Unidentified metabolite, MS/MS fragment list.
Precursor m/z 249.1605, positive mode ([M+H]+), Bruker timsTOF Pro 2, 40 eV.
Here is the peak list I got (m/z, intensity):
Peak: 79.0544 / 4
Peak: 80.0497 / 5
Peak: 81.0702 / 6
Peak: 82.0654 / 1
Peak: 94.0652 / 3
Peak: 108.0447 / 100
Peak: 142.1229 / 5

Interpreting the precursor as [M+H]+ gives M = 249.1605 - 1.0073, i.e. 248.1532 Da.
Taking C14H20N2O2 from the 7 candidates at 10 ppm (+3.0 ppm error, RDBE 6).
Subformula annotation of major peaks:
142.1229 C8H16NO+, loss of C6H5NO
108.0447 C6H6NO+, loss of C8H15NO
94.0652 C6H8N+, loss of C8H13NO2
81.0702 C6H9+, loss of C8H12N2O2
80.0497 C5H6N+, loss of C9H15NO2
79.0544 C6H7+, loss of C8H14N2O2
Annotation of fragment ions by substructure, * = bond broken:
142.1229 *N1CCOC2(CCCC2)C1
108.0447 *C(=O)c1cc[nH]c1C
81.0702 *CC1(*)CCCC1
80.0497 *c1cc[nH]c1C
Solution: 9-(2-methyl-1H-pyrrole-3-carbonyl)-6-oxa-9-azaspiro[4.5]decane (C14H20N2O2), SMILES Cc1[nH]ccc1C(=O)N1CCOC2(CCCC2)C1.
